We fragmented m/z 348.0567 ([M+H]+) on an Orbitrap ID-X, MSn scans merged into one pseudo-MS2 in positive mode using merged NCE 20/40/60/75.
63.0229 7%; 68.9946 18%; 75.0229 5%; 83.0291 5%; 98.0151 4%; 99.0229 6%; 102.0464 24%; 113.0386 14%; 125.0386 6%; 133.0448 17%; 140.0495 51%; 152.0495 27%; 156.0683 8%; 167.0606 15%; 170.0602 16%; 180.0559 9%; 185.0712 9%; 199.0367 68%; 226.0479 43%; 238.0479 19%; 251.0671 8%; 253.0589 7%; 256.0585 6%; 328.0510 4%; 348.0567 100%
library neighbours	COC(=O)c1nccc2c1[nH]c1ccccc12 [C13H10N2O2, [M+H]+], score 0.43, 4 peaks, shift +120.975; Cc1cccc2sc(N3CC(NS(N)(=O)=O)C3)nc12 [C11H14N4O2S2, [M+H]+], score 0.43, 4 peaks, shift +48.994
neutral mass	347.0493
formula	C14H7F6N3O
precursor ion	C14H8F6N3O+
fragments	328.0510 C14H7F5N3O+, 251.0671 C12H8F3N3+, 180.0559 C11H6N3+, 75.0229 C6H3+, 68.9946 CF3+, 63.0229 C5H3+
class	Pyridines and derivatives / Phenylpyridines
smiles	FC(F)(F)Oc1ccc(-c2ccc3nnc(C(F)(F)F)n3c2)cc1
